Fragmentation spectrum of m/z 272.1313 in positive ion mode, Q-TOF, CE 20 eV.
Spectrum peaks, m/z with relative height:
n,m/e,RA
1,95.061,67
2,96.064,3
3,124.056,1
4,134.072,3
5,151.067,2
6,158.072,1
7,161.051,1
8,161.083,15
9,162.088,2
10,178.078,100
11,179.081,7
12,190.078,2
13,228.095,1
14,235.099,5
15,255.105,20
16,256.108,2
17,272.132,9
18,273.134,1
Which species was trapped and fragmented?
[M+H]+
Neutral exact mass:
271.1233
Report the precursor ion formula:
C14H15FN5+
What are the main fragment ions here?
255.105 C14H12FN4+; 235.099 C14H11N4+; 178.078 C9H9FN3+; 161.083 C8H9N4+; 95.061 C5H7N2+
m/z 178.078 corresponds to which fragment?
C9H9FN3+
What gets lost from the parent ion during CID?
H3N (ammonia) to 255.105
Best-fit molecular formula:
C14H14FN5
In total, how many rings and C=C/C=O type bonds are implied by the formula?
10
Functional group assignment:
aniline nitrogen; benzene ring; pyrazole; aryl fluoride
2D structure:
Cc1cc(CNc2cnn(-c3ccccc3F)c2)[nH]n1
Library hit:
1-(2-fluorophenyl)-N-[(3-methyl-1H-pyrazol-5-yl)methyl]-1H-pyrazol-4-amine
